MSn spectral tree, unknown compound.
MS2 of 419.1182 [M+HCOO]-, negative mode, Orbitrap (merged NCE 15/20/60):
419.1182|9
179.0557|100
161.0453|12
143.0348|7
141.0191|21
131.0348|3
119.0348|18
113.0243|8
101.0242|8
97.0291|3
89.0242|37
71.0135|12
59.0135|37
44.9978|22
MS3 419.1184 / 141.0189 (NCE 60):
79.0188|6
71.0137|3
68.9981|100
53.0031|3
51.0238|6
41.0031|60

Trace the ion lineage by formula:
C17H23O12-, minus C11H18O8 gives C6H5O4-
What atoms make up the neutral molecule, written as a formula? C16H22O10
Classification: Carbohydrates and carbohydrate conjugates
Which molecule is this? Swertiamarin
Report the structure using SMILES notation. C=CC1C(OC2OC(CO)C(O)C(O)C2O)OC=C2C(=O)OCCC21O
